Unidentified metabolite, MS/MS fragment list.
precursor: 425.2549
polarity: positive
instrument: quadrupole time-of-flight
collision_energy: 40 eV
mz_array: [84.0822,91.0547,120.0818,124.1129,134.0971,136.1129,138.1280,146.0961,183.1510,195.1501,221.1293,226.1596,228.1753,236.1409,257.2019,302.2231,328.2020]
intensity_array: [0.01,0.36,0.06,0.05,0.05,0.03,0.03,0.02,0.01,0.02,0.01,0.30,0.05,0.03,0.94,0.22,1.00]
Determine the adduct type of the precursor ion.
[M+H]+
Formula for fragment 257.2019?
C17H25N2+
Notable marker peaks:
91.0547 = benzyl/tropylium
Which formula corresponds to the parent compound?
C24H32N4O3
Substructure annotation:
amide, tertiary amine, urea, benzene ring, piperidine, pyrrolidine, furan
Which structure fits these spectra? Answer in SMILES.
c1cccc(CN2CCC(C3CCCN3CC(=O)NC(=O)NCc3ccco3)CC2)c1
